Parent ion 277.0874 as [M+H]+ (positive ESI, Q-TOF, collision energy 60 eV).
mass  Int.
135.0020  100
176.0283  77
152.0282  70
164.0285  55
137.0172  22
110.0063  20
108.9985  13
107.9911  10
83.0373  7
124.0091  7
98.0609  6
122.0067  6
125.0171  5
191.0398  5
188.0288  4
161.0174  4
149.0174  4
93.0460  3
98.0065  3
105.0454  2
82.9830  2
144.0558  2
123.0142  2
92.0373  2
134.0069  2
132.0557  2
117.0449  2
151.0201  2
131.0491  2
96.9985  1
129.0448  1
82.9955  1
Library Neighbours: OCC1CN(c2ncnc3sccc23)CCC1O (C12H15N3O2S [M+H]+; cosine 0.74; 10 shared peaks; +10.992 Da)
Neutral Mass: 276.0793
Candidate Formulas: C11H12N6OS (+2.9 ppm), C10H14ClFN4O2 (+4.3 ppm), C18H12O3 (+5.4 ppm), C13H18F2S2 (-6.1 ppm), C13H10F2N4O (-7.8 ppm); 38 CHNOPSFCl formulas within 10 ppm
Formula: C11H12N6OS
Precursor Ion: C11H13N6OS+
Fragments: 164.0285 C7H6N3S+, 152.0282 C6H6N3S+, 149.0174 C7H5N2S+, 137.0172 C6H5N2S+, 135.0020 C6H3N2S+
Smiles: [nH]1c(CNc2ncnc3sccc23)nnc1COC
Name: N-{[5-(methoxymethyl)-4H-1,2,4-triazol-3-yl]methyl}thieno[2,3-d]pyrimidin-4-amine
